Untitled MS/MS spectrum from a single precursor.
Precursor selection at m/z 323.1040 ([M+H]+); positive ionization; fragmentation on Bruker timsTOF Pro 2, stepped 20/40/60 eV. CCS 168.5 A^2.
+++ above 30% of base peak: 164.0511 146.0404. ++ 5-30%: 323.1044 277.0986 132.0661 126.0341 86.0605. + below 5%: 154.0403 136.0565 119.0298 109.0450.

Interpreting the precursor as [M+H]+ gives M = 323.1040 - 1.0073, i.e. 322.0967 Da.
Tolerance 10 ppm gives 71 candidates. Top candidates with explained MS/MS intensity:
C15H15FN2O5 +0.7 ppm, 99%
C9H19N6O3PS -3.0 ppm, 89%
C16H11FN6O -3.5 ppm, 88%
C16H16F2N2OS +4.9 ppm, 87%
Of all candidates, C15H15FN2O5 explains the product ions best (+0.7 ppm, RDBE 9).
The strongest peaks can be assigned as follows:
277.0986 C14H14FN2O3+, loss of formic acid (or H2O + CO) (CH2O2)
164.0511 C9H7FNO+, loss of C6H9NO4
146.0404 C9H5FN+, loss of C6H11NO5
132.0661 C5H10NO3+, loss of C10H6FNO2
86.0605 C4H8NO+, loss of C11H8FNO4
Fragment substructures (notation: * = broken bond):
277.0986 *C1CN(C(=O)C2CC(=O)Nc3cc(F)ccc32)CCO1
164.0511 *C1CC(=O)Nc2cc(F)ccc21
132.0661 *N1CCOC(C(=O)O)C1
86.0605 *C1CN(*)CCO1
Hence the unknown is O=C1CC(C(=O)N2CCOC(C(=O)O)C2)c2ccc(F)cc2N1, corresponding to C15H15FN2O5.
